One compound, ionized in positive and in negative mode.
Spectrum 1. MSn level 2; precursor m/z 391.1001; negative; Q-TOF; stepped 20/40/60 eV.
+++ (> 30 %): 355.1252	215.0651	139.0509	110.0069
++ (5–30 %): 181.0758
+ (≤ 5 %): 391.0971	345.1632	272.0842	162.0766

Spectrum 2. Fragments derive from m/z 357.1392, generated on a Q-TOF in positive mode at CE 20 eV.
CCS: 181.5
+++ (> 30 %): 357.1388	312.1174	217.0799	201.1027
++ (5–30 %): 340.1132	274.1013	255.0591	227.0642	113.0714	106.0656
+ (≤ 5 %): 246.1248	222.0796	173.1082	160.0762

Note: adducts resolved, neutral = 356.1307 from 391.1001 as [M+Cl]-; 356.1319 from 357.1392 as [M+H]+.
Formula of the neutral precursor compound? C18H20N4O2S
Fragment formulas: from the [M+H]+ precursor, 312.1174 C17H18N3OS+; 255.0591 C14H11N2OS+; 227.0642 C13H11N2S+; 217.0799 C12H13N2S+; 201.1027 C12H13N2O+
SMILES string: c1ccnc(SCc2cccc(NC(=O)CNC3(C(N)=O)CC3)c2)c1
Name: 1-{[({3-[(pyridin-2-ylsulfanyl)methyl]phenyl}carbamoyl)methyl]amino}cyclopropane-1-carboxamide
